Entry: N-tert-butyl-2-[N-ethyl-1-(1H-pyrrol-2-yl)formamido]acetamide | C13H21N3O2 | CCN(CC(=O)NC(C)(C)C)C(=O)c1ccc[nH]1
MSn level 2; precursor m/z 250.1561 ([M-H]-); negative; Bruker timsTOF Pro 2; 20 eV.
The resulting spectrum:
  123.0569	2.3% [C6H7N2O-]
  148.0287	11.4% [C7H4N2O2-]
  151.0879	46.3% [C8H11N2O-]
  157.1348	22.3% [C8H17N2O-]
  165.1036	29.3% [C9H13N2O-]
  177.0670	9.9% [C9H9N2O2-]
  222.1236	8.0% [C11H16N3O2-]
  250.1564	100.0% [C13H20N3O2-]
